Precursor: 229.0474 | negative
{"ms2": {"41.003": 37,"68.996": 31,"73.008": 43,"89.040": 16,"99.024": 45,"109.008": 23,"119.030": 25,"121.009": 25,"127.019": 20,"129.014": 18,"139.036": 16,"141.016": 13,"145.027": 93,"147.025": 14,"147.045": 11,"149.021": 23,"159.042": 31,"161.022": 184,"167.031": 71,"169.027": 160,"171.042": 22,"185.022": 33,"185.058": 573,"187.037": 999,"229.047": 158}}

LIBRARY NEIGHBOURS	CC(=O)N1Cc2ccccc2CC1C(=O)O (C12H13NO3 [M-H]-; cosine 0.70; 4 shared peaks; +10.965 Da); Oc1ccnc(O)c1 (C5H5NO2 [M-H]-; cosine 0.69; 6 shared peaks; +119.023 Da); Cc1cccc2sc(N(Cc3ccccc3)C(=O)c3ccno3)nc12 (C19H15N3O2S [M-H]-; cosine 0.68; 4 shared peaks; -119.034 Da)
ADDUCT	[M-H]-
FORMULA	C11H9F3O2
NEUTRAL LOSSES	CO2 (carbon dioxide) to 185.058
SMILES	O=C(O)C1(c2cccc(C(F)(F)F)c2)CC1
INSTRUMENT	Orbitrap ID-X, MSn scans merged into one pseudo-MS2
COLLISION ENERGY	merged NCE 15/20/40/60
